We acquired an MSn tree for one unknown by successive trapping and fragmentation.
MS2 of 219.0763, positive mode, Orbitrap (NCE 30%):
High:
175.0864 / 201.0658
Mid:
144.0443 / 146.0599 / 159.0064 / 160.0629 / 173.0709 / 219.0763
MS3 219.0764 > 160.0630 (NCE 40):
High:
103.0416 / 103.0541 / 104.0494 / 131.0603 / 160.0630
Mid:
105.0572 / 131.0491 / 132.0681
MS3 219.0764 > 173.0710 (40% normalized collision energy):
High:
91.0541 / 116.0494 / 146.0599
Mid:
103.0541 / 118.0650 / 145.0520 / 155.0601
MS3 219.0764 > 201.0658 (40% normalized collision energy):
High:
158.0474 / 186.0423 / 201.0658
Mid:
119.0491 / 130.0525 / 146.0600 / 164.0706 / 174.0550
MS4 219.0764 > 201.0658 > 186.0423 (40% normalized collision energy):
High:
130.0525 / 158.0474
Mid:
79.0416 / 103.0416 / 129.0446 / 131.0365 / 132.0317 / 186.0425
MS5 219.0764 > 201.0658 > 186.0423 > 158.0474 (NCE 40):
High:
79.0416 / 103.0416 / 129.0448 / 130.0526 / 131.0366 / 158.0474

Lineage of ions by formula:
C11H11N2O3+ -(C2H3O2)-> C9H8N2O+
C11H11N2O3+ -(CH2O2)-> C10H9N2O+
C11H11N2O3+ -(H2O)-> C11H9N2O2+ -(CH3)-> C10H6N2O2+ -(CO)-> C9H6N2O+
adduct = [M+H]+
formula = C11H10N2O3
smiles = Cn1nc(CC(=O)O)c2ccccc2c1=O
